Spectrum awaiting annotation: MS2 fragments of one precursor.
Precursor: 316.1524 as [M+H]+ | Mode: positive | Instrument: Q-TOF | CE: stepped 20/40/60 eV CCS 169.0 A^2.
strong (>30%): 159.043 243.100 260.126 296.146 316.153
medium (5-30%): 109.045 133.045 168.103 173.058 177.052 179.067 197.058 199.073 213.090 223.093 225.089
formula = C16H20F3NO2
smiles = C(F)(F)(F)c1cccc(C2(CNC(=O)CC)CCOCC2)c1
name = N-({4-[3-(trifluoromethyl)phenyl]oxan-4-yl}methyl)propanamide
